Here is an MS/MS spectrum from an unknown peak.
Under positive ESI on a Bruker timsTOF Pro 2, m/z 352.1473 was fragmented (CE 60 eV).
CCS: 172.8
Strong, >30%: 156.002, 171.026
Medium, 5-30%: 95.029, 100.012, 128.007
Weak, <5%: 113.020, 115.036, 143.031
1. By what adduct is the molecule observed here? [M+H]+
2. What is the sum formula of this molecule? C17H19F2N3O3
3. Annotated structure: COc1c(F)ccc(F)c1C(=O)NC1CCC(Cc2nnc(C)o2)C1
